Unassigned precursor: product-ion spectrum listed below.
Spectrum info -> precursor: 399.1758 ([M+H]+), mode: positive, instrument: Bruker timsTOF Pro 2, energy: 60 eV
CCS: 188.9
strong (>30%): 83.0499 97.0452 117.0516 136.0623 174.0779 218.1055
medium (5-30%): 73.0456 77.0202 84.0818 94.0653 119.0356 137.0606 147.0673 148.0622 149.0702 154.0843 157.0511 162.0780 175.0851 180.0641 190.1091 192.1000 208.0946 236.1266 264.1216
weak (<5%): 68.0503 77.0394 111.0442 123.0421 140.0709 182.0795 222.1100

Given [M+H]+, one obtains M = 399.1758 - 1.0073 = 398.1685 Da.
Formula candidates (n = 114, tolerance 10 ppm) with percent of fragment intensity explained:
C19H25ClF2N4O +0.1 ppm, 100%
C18H25F2N4O2P +0.5 ppm, 100%
C17H21F3N6O2 +1.8 ppm, 100%
C15H26F3N4O3P -2.4 ppm, 97%
Candidate C17H21F3N6O2 preferred (+1.8 ppm, RDBE 9); candidates such as C19H25ClF2N4O achieve the same coverage only with more heteroatom kinds.
Proposed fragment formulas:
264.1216 C12H17F3NO2+, loss of C5H5N5
192.1000 C9H13F3N+, loss of C8H9N5O2
174.0779 C8H8N5+, loss of C9H14F3NO2
154.0843 C6H11F3N+, loss of C11H11N5O2
148.0622 C6H6N5+, loss of C11H16F3NO2
136.0623 C5H6N5+, loss of C12H16F3NO2; protonated adenine
97.0452 C6H6F+, loss of C11H16F2N6O2
83.0499 C5H7O+, loss of C12H15F3N6O
73.0456 C4H6F+, loss of C13H16F2N6O2
Likely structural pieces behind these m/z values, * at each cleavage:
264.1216 *CC1CCC(C(=O)N2CC(C)(CC(F)(F)F)C2)O1
174.0779 *CC(*)Cn1cnc2c(N)ncnc21
154.0843 *N1CC(C)(CC(F)(F)F)C1
148.0622 *Cn1cnc2c(N)ncnc21
In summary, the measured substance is C1(Cn2cnc3c(N)ncnc32)CCC(C(=O)N2CC(C)(CC(F)(F)F)C2)O1, of composition C17H21F3N6O2.
